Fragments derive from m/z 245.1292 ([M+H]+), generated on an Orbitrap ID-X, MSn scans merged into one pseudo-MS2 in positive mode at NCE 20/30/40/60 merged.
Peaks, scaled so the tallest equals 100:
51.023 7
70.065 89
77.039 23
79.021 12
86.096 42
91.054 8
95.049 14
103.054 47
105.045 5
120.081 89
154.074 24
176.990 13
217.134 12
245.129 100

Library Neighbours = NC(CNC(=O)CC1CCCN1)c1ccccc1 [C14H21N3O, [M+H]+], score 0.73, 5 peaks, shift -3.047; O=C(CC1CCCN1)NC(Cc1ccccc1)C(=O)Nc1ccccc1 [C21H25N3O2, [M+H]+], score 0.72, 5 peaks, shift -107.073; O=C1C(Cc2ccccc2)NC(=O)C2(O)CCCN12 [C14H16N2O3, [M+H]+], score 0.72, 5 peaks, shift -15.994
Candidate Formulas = C7H16N8S (+0.2 ppm), C11H17FN2O3 (-1.6 ppm), C6H18ClFN6O (+1.9 ppm), C14H16N2O2 (+3.1 ppm), C13H21ClO2 (-4.4 ppm); 7 CHNOPSFCl formulas within 5 ppm
Formula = C14H16N2O2
Class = Amino acids, peptides, and analogues
Np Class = Amino acids and Peptides > Small peptides
Smiles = O=C1NC(Cc2ccccc2)C(=O)N2CCCC12
Reported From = Streptomyces xiamenensis, Vibrio anguillarum, among others
